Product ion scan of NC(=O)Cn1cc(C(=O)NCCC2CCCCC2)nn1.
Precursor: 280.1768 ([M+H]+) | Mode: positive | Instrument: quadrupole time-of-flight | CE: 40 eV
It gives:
Intense [>30%] at m/z 97.040, 125.035, 128.144 [C8H18N+].
Moderate [5-30%] at m/z 82.029 [C4H4NO+], 111.117 [C8H15+], 195.150, 68.014 [C3H2NO+], 69.070 [C5H9+], 83.086 [C6H11+], 207.150, 124.062 [C4H6N5+].
Faint [<5%] at m/z 70.028 [C3H4NO+], 99.055, 109.102 [C8H13+], 81.069 [C6H9+], 85.038.
CCS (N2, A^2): 175.2
